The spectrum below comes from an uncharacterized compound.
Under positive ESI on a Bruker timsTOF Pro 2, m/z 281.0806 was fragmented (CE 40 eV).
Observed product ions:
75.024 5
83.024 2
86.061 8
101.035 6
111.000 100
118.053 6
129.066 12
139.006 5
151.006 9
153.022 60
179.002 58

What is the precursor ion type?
[M+H]+
Formula:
C12H13ClN4O2
Can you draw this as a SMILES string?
CCNC(=O)CNc1nc(-c2cccc(Cl)c2)no1
